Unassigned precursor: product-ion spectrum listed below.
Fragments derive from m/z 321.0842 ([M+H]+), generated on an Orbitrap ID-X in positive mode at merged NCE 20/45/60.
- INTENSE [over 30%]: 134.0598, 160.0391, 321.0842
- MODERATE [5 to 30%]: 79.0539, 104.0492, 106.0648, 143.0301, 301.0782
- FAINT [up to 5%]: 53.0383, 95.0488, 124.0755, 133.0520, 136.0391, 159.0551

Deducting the [M+H]+ adduct from the precursor gives 321.0842 - 1.0073 = 320.0769 Da.
With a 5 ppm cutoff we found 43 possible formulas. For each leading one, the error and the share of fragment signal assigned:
C16H11F3N2O2 -1.1 ppm, 100%
C13H12N4O6 +3.9 ppm, 95%
C11H9FN8O3 -3.9 ppm, 92%
C11H14F2N4O3S +4.5 ppm, 95%
Only C16H11F3N2O2 explains m/z 301.0782, assigning it to C16H11F2N2O2+; C13H12N4O6 does not.
Formula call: C16H11F3N2O2 | -1.1 ppm | RDBE 11
Taking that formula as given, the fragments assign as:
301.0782 C16H11F2N2O2+, loss of hydrogen fluoride (FH)
160.0391 C9H6NO2+, loss of C7H6F3N
134.0598 C8H8NO+, loss of C8H4F3NO
106.0648 C7H8N+, loss of C9H4F3NO2
104.0492 C7H6N+, loss of C9H6F3NO2
79.0539 C6H7+, loss of C10H5F3N2O2
Observed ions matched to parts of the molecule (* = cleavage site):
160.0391 *C(=O)c1cc2nc(C)ccc2o1
134.0598 *c1cc2nc(C)ccc2o1
79.0539 *c1ccc(*)cc1
Conclusion: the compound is Cc1ccc2oc(C(=O)Nc3ccc(C(F)(F)F)cc3)cc2n1, formula C16H11F3N2O2.
